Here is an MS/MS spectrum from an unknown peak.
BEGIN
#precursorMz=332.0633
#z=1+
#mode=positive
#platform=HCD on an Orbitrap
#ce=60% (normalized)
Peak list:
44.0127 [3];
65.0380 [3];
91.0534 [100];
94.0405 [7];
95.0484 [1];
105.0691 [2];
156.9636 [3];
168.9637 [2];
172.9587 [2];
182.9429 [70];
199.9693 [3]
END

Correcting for [M+H]+, the parent compound comes out at 332.0633 - 1.0073 = 331.0560 Da.
The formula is C17H18BrNO (-3.5 ppm, RDBE 9).
Explaining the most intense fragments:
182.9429 C7H4BrO+, loss of C10H15N
91.0534 C7H7+, loss of C10H12BrNO; benzyl/tropylium
44.0127 CH2NO+, loss of C16H17Br
Q: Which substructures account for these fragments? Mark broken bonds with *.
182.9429 *C(=O)c1cccc(Br)c1
91.0534 *Cc1ccccc1
Identified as O=C(NCCCCc1ccccc1)c1cccc(Br)c1 (molecular formula C17H18BrNO).
